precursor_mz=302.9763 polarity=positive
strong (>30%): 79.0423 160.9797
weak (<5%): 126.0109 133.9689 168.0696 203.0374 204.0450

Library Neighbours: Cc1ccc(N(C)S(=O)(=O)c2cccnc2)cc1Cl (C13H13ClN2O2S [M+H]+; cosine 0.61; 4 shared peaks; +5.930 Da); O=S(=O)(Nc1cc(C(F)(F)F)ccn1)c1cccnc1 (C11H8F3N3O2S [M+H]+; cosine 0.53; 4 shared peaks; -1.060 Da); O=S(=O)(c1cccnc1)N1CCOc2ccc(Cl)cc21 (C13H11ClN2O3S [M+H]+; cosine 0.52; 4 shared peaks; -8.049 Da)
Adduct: [M+H]+
Neutral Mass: 301.9684
Candidate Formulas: C11H4F2O6S (-2.1 ppm), C11H8Cl2N2O2S (+2.2 ppm), C12H9Cl2O3P (+7.9 ppm), C7H12ClN2O3PS2 (-8.4 ppm), C7H3F4N2O5P (-8.4 ppm); 61 CHNOPSFCl formulas within 10 ppm
Formula: C11H8Cl2N2O2S
Fragments: 79.0423 C5H5N+
Smiles: O=S(=O)(Nc1cccc(Cl)c1Cl)c1cccnc1
Instrument: Bruker timsTOF Pro 2
Collision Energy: 40 eV
Ccs: 160.1
